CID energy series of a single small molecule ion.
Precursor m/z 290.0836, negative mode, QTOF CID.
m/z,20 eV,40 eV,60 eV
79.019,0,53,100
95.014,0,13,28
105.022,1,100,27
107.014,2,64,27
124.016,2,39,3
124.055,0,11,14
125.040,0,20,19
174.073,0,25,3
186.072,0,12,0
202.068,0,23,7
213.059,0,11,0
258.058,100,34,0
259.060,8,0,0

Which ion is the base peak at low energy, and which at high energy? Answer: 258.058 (C14H9FNO3-) and 79.019 (C5H3O-), respectively.
{"adduct": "[M-H]-", "formula": "C15H14FNO4", "smiles": "c1cc(NC(=O)c2ccoc2CC(=O)OC)cc(F)c1C"}
